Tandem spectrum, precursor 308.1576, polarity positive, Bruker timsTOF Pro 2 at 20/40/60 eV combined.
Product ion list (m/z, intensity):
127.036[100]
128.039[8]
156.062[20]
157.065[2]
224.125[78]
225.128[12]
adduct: [M+H]+
formula: C16H19F2N3O
smiles: Cc1nnc(CN(Cc2cc(F)ccc2F)C2CCCC2)o1
